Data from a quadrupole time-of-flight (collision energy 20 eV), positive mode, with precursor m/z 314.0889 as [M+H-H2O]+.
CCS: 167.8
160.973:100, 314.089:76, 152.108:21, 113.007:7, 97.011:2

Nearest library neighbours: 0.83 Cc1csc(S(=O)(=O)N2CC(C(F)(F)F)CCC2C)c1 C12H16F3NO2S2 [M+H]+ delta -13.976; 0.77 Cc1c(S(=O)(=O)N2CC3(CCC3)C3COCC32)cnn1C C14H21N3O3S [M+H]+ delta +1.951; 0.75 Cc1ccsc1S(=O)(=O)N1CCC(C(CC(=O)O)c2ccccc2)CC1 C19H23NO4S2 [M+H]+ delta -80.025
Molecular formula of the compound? C14H21NO4S2
Propose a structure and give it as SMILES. Cc1csc(S(=O)(=O)N2CCCCC2CCCC(=O)O)c1
